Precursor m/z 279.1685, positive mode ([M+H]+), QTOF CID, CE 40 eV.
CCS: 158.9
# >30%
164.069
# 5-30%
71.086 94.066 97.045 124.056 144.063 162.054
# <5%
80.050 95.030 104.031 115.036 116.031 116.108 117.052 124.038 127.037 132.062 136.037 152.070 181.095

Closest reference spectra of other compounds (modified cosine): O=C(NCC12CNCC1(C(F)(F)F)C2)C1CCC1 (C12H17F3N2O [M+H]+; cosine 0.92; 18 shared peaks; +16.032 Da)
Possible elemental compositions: C15H25ClF2 (-0.2 ppm), C13H21F3N2O (+2.2 ppm), C11H18N8O (+3.1 ppm), C10H23ClN6O (-3.5 ppm), C6H18F4N8 (+7.8 ppm); 13 CHNOPSFCl formulas within 10 ppm
Molecular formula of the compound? C13H21F3N2O
Exercise: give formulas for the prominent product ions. 164.069 C7H9F3N+, 94.066 C6H8N+, 71.086 C5H11+
Name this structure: rac-2,2-dimethyl-N-{[(1R,5S)-5-(trifluoromethyl)-3-azabicyclo[3.1.0]hexan-1-yl]methyl}butanamide
Translate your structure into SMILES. CCC(C)(C)C(=O)NCC12CNCC1(C(F)(F)F)C2
